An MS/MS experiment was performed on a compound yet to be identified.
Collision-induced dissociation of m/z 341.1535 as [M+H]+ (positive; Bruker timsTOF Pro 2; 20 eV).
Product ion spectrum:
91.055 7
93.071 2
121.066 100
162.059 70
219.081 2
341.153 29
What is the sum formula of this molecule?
C16H24N2O4S
Canonical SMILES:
COc1ccccc1CN(C)C(=O)CN(C)C1CCS(=O)(=O)C1
